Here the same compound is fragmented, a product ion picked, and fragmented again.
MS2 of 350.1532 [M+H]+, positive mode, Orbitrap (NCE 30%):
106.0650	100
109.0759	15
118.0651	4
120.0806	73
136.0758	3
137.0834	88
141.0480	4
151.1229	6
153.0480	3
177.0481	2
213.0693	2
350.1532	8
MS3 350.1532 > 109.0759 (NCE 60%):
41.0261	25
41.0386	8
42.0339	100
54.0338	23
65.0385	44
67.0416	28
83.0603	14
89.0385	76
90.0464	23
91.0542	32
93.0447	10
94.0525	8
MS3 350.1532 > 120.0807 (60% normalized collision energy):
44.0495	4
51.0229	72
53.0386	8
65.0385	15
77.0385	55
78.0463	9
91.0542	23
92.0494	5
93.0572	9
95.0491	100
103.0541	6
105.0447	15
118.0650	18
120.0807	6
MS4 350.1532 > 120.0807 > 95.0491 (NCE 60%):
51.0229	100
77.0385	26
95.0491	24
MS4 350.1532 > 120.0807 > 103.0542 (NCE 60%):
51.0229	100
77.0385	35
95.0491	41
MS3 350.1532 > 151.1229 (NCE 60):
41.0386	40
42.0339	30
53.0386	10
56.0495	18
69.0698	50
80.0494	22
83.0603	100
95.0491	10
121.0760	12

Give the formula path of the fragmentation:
C17H24N3O3S+ -(C11H15NO3S)-> C6H9N2+
C17H24N3O3S+ -(C9H14N2O3S)-> C8H10N+ -(H3N)-> C8H7+
C17H24N3O3S+ -(C8H9NO3S)-> C9H15N2+
{"formula": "C17H23N3O3S", "smiles": "Cn1cc(S(=O)(=O)N(CCO)c2ccccc2)c(C2CCCC2)n1"}
